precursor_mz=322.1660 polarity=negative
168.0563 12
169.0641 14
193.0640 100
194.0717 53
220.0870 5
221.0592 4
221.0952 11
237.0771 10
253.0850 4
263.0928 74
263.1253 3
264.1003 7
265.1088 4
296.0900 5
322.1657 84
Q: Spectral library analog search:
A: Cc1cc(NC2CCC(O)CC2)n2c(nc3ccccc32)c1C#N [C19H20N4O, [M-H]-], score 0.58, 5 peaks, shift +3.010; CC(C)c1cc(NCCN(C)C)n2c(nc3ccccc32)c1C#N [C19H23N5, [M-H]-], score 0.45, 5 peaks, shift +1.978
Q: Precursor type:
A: [M-H]-
Q: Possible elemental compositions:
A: C17H25NO5 (0.0 ppm), C18H29NS2 (-2.7 ppm), C14H26FNO6 (-3.5 ppm), C18H21N5O (-4.1 ppm); 12 CHNOPSFCl formulas within 5 ppm
Q: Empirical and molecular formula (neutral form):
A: C18H21N5O
Q: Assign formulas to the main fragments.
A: 265.1088 C15H13N4O-, 264.1003 C15H12N4O-, 263.0928 C15H11N4O-, 237.0771 C13H9N4O-, 194.0717 C12H8N3-, 193.0640 C12H7N3-, 169.0641 C10H7N3-, 168.0563 C10H6N3-
Q: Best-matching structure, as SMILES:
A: CC(CN(C)C)NC(=O)c1cccc2[nH]c(-c3ccncc3)nc12
Q: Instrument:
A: Orbitrap ID-X
Q: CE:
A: NCE 45%
